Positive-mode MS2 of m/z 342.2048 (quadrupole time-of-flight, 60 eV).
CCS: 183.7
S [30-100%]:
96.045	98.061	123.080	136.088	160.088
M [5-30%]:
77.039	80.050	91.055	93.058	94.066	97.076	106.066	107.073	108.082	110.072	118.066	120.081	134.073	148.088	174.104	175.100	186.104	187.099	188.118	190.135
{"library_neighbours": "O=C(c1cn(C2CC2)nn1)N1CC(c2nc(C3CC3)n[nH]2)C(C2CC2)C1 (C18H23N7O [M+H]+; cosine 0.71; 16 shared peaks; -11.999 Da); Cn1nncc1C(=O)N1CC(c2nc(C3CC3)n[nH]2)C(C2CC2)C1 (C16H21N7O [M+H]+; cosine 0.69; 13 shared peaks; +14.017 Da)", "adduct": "[M+H]+", "neutral_mass": "341.1964", "candidate_formulas": "C14H24FN7O2 (-0.1 ppm), C13H31N3O5S (-2.7 ppm), C17H23N7O (+3.3 ppm), C12H29FN5O3P (-4.9 ppm), C19H32ClNS (+9.2 ppm); 31 CHNOPSFCl formulas within 10 ppm", "formula": "C17H23N7O", "groups": "amide; pyrrolidine", "smiles": "Cc1c(C(=O)N2CC(c3nc(C4CC4)n[nH]3)C(C3CC3)C2)nnn1C"}
